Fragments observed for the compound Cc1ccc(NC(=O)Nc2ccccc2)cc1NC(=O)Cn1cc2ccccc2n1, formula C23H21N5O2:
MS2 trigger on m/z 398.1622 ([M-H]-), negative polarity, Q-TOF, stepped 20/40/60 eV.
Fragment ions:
92.0507:4 "C6H6N-", 117.0453:3 "C7H5N2-", 121.0769:2 "C7H9N2-", 131.0614:22 "C8H7N2-", 147.0563:53 "C8H7N2O-", 157.0403:4 "C9H5N2O-", 266.0943:8 "C15H12N3O2-", 279.1261:63 "C16H15N4O-", 305.1051:5 "C17H13N4O2-", 398.1627:100 "C23H20N5O2-"
